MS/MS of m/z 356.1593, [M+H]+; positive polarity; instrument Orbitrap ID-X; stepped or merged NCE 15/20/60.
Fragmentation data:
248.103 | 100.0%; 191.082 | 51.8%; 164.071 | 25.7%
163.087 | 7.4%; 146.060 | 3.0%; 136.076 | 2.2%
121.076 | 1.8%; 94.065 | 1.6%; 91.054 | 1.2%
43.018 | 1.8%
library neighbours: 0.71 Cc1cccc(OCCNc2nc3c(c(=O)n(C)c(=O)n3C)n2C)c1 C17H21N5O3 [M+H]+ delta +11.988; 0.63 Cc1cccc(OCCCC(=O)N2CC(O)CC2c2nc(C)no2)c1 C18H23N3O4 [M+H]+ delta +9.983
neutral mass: 355.1532
candidate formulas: C12H26FN5O2S2 (+2.3 ppm), C17H23F2N3OS (-2.7 ppm), C19H21N3O4 (-3.3 ppm); 30 CHNOPSFCl formulas within 5 ppm
formula: C19H21N3O4
fragments: 248.103 C12H14N3O3+; 191.082 C10H11N2O2+; 163.087 C9H11N2O+
smiles: COc1ccc(C2=C(C(C)=O)C(C)Nc3c2c(=O)n(C)c(=O)n3C)cc1
